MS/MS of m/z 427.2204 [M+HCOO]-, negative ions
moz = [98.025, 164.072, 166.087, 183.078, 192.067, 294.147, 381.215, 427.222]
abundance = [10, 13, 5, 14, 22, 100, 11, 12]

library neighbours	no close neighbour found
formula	C18H30N4O5
precursor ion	C19H31N4O7-
rdbe	6
smiles	CC(=O)NCCNC(=O)CCC(=O)N1CCCCC1C(=O)N1CCOCC1
instrument	Bruker timsTOF Pro 2
collision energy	20/40/60 eV combined
ccs	199.0
